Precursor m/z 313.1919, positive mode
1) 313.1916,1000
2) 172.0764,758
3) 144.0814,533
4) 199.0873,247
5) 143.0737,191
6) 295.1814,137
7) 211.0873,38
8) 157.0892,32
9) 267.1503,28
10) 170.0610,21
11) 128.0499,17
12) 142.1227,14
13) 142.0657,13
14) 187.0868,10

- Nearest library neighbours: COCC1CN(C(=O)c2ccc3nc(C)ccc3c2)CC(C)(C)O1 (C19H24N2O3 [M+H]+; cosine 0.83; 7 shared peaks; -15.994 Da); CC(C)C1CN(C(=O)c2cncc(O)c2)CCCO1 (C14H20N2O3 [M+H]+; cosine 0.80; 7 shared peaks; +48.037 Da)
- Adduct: [M+H]+
- Molecular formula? C19H24N2O2
- Can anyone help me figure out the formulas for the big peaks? 295.1814 C19H23N2O+, 211.0873 C13H11N2O+, 199.0873 C12H11N2O+, 172.0764 C11H10NO+, 144.0814 C10H10N+, 143.0737 C10H9N+
- Canonical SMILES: CCCC1(O)CCN(C(=O)c2ccc3nc(C)ccc3c2)CC1
- What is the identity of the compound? 1-(2-methylquinoline-6-carbonyl)-4-propylpiperidin-4-ol
- Instrument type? Bruker timsTOF Pro 2
- Collision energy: 40 eV
- Collision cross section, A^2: 185.5
